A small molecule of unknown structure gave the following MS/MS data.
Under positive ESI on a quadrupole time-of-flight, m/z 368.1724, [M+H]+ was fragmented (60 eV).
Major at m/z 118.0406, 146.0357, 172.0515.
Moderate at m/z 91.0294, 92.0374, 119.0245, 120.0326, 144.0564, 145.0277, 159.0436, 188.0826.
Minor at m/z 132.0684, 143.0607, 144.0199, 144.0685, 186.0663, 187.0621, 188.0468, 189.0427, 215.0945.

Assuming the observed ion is [M+H]+, M is 368.1724 - 1.0073 = 367.1651 Da.
Against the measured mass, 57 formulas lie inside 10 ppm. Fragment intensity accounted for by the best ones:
C16H22FN5O4 -1.2 ppm, 100%
C19H21N5O3 +1.9 ppm, 100%
C17H26N3O4P -2.6 ppm, 100%
C14H22ClN9O +4.2 ppm, 99%
C16H25N5O3S -7.3 ppm, 100%
Parsimony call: C19H21N5O3 (+1.9 ppm, RDBE 12) beats C16H22FN5O4, which covers the fragments equally but needs more heteroatom kinds.
Fragment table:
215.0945 C11H11N4O+, loss of C8H11NO2
159.0436 C10H7O2+, loss of C9H15N5O
146.0357 C7H4N3O+, loss of C12H18N2O2
144.0199 C7H2N3O+, loss of C12H20N2O2
118.0406 C6H4N3+, loss of C13H18N2O3
Assign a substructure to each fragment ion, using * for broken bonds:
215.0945 *c1cnn2c(C(=O)NCC(*)CC)ccnc12
118.0406 *c1cnn2c(*)ccnc12
The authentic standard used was N7-[2-(3-methylphenoxy)butyl]pyrazolo[1,5-a]pyrimidine-3,7-dicarboxamide, C19H21N5O3, SMILES c1(C)cccc(OC(CC)CNC(=O)c2ccnc3c(C(N)=O)cnn23)c1.
